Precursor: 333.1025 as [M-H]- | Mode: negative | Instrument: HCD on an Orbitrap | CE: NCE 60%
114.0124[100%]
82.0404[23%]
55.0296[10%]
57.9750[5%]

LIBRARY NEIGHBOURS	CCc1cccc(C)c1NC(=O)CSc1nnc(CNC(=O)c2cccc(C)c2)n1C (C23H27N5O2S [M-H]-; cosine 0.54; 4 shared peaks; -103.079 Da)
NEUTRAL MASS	334.1100
FORMULA	C15H18N4O3S
FRAGMENTS	114.0124 C3H4N3S-; 82.0404 C3H4N3-; 57.9750 CNS-
SMILES	CC(C)OC(=O)c1cccc(NC(=O)CSc2nncn2C)c1
